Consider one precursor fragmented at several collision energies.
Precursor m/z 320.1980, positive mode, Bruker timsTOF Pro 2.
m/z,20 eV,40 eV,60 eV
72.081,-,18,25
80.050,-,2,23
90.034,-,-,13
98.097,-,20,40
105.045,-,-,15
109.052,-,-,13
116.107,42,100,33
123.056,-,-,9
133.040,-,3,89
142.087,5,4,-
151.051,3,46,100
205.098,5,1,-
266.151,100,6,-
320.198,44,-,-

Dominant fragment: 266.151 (C13H20N3O3+) at low energy, 151.051 (C7H7N2O2+) at high energy.
Note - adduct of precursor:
[M+H]+
Composition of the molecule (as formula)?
C17H25N3O3
What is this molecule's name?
N-{[2-(cyclopropylmethoxy)pyridin-4-yl]methyl}-2-methyl-1,4-oxazepane-4-carboxamide
Tentative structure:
CC1CN(C(=O)NCc2ccnc(OCC3CC3)c2)CCCO1
